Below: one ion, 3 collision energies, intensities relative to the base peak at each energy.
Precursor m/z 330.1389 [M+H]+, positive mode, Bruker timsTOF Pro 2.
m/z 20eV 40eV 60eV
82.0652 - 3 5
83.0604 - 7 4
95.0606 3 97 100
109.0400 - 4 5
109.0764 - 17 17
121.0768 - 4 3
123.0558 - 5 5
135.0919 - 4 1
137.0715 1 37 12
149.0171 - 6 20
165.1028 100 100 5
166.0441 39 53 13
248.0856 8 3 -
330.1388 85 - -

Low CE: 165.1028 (C9H13N2O+) most intense. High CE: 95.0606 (C5H7N2+) most intense.
What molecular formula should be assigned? C16H19N5OS. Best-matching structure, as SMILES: c12ncnc(NC3CCCOC3c3cnn(C)c3)c1cc(C)s2.
